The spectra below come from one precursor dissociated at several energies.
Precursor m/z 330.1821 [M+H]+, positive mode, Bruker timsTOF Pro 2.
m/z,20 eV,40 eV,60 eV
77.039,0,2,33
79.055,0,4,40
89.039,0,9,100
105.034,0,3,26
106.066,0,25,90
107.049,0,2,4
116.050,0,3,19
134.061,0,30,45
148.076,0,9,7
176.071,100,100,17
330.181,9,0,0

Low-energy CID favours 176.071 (C10H10NO2+), whereas high-energy CID favours 89.039 (C7H5+).
fragments	176.071 C10H10NO2+; 134.061 C8H8NO+; 116.050 C8H6N+; 106.066 C7H8N+; 105.034 C7H5O+; 89.039 C7H5+; 79.055 C6H7+; 77.039 C6H5+
formula	C18H23N3O3
smiles	C=CCN1CCC(N(C)C(=O)c2ccc(CNC(C)=O)cc2)C1=O
